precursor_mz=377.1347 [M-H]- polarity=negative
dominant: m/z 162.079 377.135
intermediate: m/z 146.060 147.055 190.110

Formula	C17H17F3N6O
Smiles	CC(C(=O)Nc1ccccc1C(F)(F)F)n1cnc2c(N(C)C)ncnc21
Instrument	Bruker timsTOF Pro 2
Collision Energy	20/40/60 eV combined
Ccs	186.3
